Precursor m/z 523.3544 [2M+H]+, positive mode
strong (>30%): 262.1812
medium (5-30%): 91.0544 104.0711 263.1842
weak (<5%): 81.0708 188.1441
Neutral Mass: 261.1729
Formula: C16H23NO2
Fragments: 262.1812 C16H24NO2+, 104.0711 C4H10NO2+, 91.0544 C7H7+
Diagnostic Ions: 91.0544 = benzyl/tropylium
Groups: amide; benzene ring
Smiles: CCOCC(=O)NC1CCC(Cc2ccccc2)C1
Instrument: Bruker timsTOF Pro 2
Collision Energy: 20/40/60 eV combined
Ccs: 241.9
